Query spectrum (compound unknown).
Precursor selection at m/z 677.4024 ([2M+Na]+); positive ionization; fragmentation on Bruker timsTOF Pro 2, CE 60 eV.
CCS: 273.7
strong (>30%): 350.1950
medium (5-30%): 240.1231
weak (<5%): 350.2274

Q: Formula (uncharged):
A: C18H25N5O
Q: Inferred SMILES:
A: c1(-c2noc(CCC3(C)CC3)n2)ccc(N2CCN(C)CC2)cn1
Q: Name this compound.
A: 1-methyl-4-(6-{5-[2-(1-methylcyclopropyl)ethyl]-1,2,4-oxadiazol-3-yl}pyridin-3-yl)piperazine
